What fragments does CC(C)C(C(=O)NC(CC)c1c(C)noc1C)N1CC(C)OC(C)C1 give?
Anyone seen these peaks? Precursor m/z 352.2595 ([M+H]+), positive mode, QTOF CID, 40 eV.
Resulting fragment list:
high, >30%: m/z 170.1549 [C10H20NO+]
mid, 5-30%: m/z 96.0815 [C6H10N+]; 114.0924 [C6H12NO+]; 138.0924 [C8H12NO+]
low, <5%: m/z 81.0579 [C5H7N+]; 95.0739 [C6H9N+]; 112.1129 [C7H14N+]
Ion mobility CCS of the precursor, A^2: 187.1
